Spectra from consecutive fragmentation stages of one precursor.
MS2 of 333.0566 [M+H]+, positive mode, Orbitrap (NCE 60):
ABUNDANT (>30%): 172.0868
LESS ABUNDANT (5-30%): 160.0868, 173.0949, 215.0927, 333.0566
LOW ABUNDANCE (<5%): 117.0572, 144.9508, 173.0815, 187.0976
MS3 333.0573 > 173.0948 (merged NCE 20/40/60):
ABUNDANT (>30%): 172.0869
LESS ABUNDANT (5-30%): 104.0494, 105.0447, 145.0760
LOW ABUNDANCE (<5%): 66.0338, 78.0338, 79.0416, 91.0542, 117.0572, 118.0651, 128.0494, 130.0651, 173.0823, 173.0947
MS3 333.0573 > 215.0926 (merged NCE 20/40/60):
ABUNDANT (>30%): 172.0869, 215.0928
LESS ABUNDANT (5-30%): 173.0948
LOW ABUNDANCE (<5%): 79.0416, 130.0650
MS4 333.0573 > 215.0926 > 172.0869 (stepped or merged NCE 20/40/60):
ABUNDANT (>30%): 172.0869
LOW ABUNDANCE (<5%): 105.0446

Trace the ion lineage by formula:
C15H14ClN4OS+ -(C5H3ClNOS)-> C10H11N3+
C15H14ClN4OS+ -(C4H3ClS)-> C11H11N4O+ -(CHNO)-> C10H10N3+
Question: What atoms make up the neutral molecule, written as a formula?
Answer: C15H13ClN4OS
Question: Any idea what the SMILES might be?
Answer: Cn1nc(-c2ccncc2)cc1CNC(=O)c1ccc(Cl)s1
